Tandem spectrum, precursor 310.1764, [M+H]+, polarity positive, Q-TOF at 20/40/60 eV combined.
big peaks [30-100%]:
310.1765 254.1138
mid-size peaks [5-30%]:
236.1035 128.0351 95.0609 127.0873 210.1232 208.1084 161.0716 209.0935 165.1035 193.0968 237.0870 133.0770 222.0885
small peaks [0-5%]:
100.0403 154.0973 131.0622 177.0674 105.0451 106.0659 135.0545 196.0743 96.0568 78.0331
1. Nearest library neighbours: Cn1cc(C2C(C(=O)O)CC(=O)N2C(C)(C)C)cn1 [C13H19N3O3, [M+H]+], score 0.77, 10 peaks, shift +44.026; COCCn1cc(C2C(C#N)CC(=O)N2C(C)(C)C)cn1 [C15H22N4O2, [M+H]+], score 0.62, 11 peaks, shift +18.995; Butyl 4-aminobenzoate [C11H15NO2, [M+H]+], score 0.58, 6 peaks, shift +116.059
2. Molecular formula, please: C15H23N3O4
3. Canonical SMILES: c1nn(CCOC)cc1C1C(C(=O)O)CC(=O)N1C(C)(C)C
